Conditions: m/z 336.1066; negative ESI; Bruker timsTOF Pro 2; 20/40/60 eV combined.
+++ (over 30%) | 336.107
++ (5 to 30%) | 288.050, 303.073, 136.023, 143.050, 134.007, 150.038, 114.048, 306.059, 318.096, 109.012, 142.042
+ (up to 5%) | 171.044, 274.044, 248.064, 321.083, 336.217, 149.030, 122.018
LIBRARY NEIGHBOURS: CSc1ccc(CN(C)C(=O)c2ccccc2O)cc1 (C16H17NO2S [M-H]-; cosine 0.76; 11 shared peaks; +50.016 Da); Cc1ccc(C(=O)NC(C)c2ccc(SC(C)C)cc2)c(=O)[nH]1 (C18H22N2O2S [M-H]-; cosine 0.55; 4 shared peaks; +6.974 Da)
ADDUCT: [M-H]-
FORMULA: C20H19NO2S
FRAGMENTS: 303.073 C19H13NOS-; 288.050 C18H10NOS-; 150.038 C8H8NS-; 143.050 C10H7O-; 114.048 C9H6-
SMILES: CSc1ccc(CN(C)C(=O)c2cc3ccccc3cc2O)cc1
